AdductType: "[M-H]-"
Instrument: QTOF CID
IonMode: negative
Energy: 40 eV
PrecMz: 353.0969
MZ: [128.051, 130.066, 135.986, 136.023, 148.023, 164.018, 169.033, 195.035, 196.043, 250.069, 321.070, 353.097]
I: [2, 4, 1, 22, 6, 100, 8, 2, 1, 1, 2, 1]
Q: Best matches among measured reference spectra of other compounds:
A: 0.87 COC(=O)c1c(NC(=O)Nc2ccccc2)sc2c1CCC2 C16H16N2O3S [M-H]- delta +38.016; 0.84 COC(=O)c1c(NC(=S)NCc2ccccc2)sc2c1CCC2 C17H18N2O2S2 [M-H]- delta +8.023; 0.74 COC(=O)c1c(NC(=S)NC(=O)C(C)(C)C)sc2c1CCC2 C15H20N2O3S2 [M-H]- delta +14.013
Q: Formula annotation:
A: C19H18N2O3S
Q: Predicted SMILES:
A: COC(=O)c1c(NC(=O)Cc2c[nH]c3ccccc23)sc2c1CCC2
